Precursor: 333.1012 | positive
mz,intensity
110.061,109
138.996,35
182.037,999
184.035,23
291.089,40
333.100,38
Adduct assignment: [M+H]+. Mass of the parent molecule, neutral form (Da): 332.0928. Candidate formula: C17H17ClN2O3. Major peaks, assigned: 291.089 C15H16ClN2O2+; 182.037 C9H9ClNO+; 138.996 C7H4ClO+; 110.061 C6H8NO+. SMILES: CC(=O)Nc1cccc(OCCNC(=O)c2cccc(Cl)c2)c1. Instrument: Bruker timsTOF Pro 2. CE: 20 eV. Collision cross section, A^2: 169.0.
